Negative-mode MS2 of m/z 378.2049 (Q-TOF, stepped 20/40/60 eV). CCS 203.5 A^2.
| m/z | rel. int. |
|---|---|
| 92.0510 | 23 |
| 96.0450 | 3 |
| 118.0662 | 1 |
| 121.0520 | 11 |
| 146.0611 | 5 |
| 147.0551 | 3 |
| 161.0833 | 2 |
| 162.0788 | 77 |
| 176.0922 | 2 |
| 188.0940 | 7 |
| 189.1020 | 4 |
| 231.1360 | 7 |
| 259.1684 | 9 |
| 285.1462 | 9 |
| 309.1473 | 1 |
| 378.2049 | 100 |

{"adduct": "[M-H]-", "formula": "C20H25N7O", "smiles": "Cc1nc(N2CCN(C(C)C(=O)Nc3ccccc3)CC2)c2cnn(C)c2n1", "name": "2-(4-{1,6-dimethyl-1H-pyrazolo[3,4-d]pyrimidin-4-yl}piperazin-1-yl)-N-phenylpropanamide"}
